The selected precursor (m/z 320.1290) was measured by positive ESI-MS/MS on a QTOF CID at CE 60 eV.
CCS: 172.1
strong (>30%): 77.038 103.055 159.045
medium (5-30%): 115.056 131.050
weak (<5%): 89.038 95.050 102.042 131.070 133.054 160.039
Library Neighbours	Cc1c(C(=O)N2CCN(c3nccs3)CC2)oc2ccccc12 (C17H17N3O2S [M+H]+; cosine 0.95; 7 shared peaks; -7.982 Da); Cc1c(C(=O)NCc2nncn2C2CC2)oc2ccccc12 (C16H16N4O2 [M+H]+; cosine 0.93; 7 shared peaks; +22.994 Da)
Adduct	[M+H-H2O]+
Candidate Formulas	C11H21FN5O4P (+2.3 ppm), C20H19NO4 (+2.6 ppm), C10H17F2N7O4 (+3.8 ppm); 56 CHNOPSFCl formulas within 10 ppm
Formula	C20H19NO4
Diagnostic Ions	77.038 = phenyl
Smiles	N(CC(C)(C(=O)O)c1ccccc1)C(=O)c1oc2ccccc2c1C
Name	2-methyl-3-[(3-methyl-1-benzofuran-2-yl)formamido]-2-phenylpropanoic acid
